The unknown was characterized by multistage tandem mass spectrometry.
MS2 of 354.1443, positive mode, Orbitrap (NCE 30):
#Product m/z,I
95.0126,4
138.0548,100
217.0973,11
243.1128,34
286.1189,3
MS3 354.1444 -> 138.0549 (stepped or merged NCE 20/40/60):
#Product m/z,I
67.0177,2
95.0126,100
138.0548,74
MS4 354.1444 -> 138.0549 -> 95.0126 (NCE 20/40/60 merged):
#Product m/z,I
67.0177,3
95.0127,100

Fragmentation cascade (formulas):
C19H20N3O4+ -(C12H12N2O2)-> C7H8NO2+ -(C2H5N)-> C5H3O2+
Which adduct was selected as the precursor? [M+H]+. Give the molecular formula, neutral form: C19H19N3O4. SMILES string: CCOc1ccc(-c2ccc(=O)n(CCNC(=O)c3ccco3)n2)cc1.
